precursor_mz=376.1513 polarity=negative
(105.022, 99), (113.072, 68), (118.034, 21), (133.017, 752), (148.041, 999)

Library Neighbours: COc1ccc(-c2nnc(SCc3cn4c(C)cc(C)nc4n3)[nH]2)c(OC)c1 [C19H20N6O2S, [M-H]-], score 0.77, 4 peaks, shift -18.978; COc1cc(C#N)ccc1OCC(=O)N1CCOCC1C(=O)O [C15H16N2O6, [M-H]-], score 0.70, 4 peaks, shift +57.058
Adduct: [M+HCOO]-
Candidate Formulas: C17H21N3O4 (-0.3 ppm), C9H25N5O6S (+1.6 ppm), C10H18F5N7 (-3.9 ppm); 45 CHNOPSFCl formulas within 10 ppm
Formula: C17H21N3O4
Smiles: COc1cc(C#N)ccc1OCCCC(=O)N1CCC(C(N)=O)C1
Instrument: Bruker timsTOF Pro 2
Collision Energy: stepped 20/40/60 eV
Ccs: 191.1
